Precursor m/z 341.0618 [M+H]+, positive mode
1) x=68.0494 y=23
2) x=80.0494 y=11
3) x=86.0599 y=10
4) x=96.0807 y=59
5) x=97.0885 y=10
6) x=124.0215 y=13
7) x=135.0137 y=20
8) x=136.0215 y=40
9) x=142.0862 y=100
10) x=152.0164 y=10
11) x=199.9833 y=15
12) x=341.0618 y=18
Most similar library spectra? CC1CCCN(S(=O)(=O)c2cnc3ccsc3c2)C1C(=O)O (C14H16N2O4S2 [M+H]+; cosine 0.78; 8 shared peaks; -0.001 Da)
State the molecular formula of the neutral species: C14H16N2O4S2
Top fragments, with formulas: 142.0862 C7H12NO2+, 136.0215 C7H6NS+, 96.0807 C6H10N+
RDBE: 8
Structure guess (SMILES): CCC1C(C(=O)O)CCN1S(=O)(=O)c1cnc2ccsc2c1
Instrument: Orbitrap ID-X, MSn scans merged into one pseudo-MS2
CE: NCE 20/30/40/60 merged
